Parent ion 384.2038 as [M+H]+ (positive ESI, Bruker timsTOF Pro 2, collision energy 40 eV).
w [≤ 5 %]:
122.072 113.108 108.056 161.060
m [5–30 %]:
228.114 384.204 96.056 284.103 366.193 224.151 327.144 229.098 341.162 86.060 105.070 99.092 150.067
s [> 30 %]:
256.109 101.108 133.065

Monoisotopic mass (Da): 383.1957. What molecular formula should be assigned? C20H25N5O3. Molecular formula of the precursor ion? C20H26N5O3+. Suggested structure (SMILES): CN1CCN(C(=O)Cn2cc(NC(=O)C3COc4ccccc4C3)cn2)CC1.
